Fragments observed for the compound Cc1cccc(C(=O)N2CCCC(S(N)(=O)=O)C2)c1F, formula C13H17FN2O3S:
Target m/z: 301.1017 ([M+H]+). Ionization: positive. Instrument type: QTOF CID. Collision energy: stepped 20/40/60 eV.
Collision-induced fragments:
mz,intensity,formula
301.1026,12,C13H18FN2O3S+
220.1138,5,C13H15FNO+
137.0408,100,
109.0453,28,C7H6F+
83.0298,8,
